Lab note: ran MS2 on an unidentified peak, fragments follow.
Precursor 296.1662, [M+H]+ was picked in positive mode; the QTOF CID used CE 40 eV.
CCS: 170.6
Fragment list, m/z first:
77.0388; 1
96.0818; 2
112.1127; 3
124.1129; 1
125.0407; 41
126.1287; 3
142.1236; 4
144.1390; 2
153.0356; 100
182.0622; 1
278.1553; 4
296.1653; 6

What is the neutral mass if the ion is [M+H]+? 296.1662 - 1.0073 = 295.1589 Da.
The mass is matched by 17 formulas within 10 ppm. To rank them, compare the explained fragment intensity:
C16H22FNO3 +1.9 ppm, 100%
C19H21NO2 +5.7 ppm, 75%
C9H22FN7OS -0.5 ppm, 74%
The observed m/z 125.0407 matches C7H6FO+, which is contained in C16H22FNO3 and absent from C19H21NO2.
Highest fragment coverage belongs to C16H22FNO3, which deviates by +1.9 ppm and has RDBE 6.
The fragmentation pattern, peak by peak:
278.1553 C16H21FNO2+, loss of water (H2O)
153.0356 C8H6FO2+, loss of C8H17NO
142.1236 C8H16NO+, loss of C8H7FO2
125.0407 C7H6FO+, loss of C9H17NO2
112.1127 C7H14N+, loss of C9H9FO3
Fragment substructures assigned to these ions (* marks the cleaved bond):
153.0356 *Cc1ccc(C(=O)O)cc1F
142.1236 *N1CCC(CO)(CCC)C1
125.0407 *C(=O)c1ccc(*)c(F)c1
112.1127 *N1CCC(*)(CCC)C1
Matched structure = 3-fluoro-4-{[3-(hydroxymethyl)-3-propylpyrrolidin-1-yl]methyl}benzoic acid, C16H22FNO3, CCCC1(CO)CCN(Cc2ccc(C(=O)O)cc2F)C1
